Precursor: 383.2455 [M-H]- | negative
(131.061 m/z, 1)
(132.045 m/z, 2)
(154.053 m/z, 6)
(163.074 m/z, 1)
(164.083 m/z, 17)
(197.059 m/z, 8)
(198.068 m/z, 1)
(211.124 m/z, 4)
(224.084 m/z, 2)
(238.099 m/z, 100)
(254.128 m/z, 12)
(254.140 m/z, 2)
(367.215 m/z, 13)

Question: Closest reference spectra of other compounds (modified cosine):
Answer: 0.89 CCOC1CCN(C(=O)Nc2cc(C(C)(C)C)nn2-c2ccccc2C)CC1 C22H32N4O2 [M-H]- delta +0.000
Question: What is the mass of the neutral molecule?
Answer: 384.2525
Question: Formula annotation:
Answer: C22H32N4O2
Question: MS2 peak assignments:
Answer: 367.215 C21H27N4O2-; 238.099 C14H12N3O-; 164.083 C8H10N3O-
Question: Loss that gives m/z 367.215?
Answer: CH4
Question: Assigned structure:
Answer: COCC1CCCN(C(=O)Nc2cc(C(C)(C)C)nn2-c2ccccc2C)C1
Question: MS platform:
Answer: Bruker timsTOF Pro 2
Question: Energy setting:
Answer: 60 eV
Question: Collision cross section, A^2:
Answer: 203.6
